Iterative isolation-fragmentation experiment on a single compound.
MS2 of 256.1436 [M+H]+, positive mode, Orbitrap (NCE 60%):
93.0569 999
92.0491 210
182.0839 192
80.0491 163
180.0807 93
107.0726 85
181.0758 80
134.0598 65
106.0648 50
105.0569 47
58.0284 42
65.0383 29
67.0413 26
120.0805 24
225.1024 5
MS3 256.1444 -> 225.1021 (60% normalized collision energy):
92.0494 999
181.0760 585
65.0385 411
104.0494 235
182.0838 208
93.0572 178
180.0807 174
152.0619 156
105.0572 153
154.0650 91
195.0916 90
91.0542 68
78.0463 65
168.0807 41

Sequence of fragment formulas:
C15H18N3O+ -(CH5N)-> C14H13N2O+
FORMULA	C15H17N3O
SMILES	CNC(=O)c1ccc(C)c(NCc2ccncc2)c1
NAME	N,4-dimethyl-3-{[(pyridin-4-yl)methyl]amino}benzamide
